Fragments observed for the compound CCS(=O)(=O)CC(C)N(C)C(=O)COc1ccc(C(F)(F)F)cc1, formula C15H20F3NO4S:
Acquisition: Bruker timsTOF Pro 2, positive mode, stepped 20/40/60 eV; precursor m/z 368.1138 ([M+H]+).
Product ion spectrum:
368.1143 <927> / 348.1088 <88> / 274.1053 <504> / 234.0743 <67> / 206.0852 <91> / 178.0905 <999> / 175.0371 <172> / 166.0901 <126> / 145.0267 <267> / 135.0478 <100> / 127.0360 <74> / 113.0839 <184>
Collision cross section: 181.9
